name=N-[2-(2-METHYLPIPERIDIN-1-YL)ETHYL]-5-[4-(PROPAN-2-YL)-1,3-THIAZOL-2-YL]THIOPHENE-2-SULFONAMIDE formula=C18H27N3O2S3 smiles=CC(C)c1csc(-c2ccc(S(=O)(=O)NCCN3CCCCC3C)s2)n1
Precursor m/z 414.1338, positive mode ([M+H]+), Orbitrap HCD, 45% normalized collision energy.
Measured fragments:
# +++ 30-100%
126.1276 [C8H16N+] / 205.1007 [C8H17N2O2S+] / 112.1119 [C7H14N+]
# ++ 5-30%
135.0222 [C3H7N2O2S+] / 414.1340 [C18H28N3O2S3+] / 58.0650 [C3H8N+] / 55.0542 [C4H7+] / 208.0251 [C10H10NS2+] / 224.0200 / 83.0854 [C6H11+] / 100.1120 [C6H14N+] / 210.0407 [C10H12NS2+] / 271.9872 [C10H10NO2S3+] / 98.0963 [C6H12N+] / 123.0221 [C2H7N2O2S+] / 315.0296 [C12H15N2O2S3+]
